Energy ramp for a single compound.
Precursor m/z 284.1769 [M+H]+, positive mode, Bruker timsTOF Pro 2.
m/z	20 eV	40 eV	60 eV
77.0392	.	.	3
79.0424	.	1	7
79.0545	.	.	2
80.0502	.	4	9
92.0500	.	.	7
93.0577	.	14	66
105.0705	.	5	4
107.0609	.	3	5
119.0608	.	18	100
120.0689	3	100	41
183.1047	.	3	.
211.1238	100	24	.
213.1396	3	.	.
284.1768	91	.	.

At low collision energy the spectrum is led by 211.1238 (C14H15N2+); at high energy, 119.0608 (C7H7N2+) takes over.
{"fragments": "211.1238 C14H15N2+, 120.0689 C7H8N2+, 119.0608 C7H7N2+, 93.0577 C6H7N+", "formula": "C17H21N3O", "smiles": "CCNC(=O)N(CCc1ccccc1)Cc1ccncc1"}
